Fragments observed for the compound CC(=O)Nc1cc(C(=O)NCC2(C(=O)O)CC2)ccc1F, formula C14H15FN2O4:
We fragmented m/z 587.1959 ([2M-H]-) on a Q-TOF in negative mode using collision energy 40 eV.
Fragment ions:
293.0944 = 100 [C14H14FN2O4-] / 273.0875 = 13 [C14H13N2O4-] / 175.0511 = 3 [C9H7N2O2-] / 195.0571 = 3 [C9H8FN2O2-]
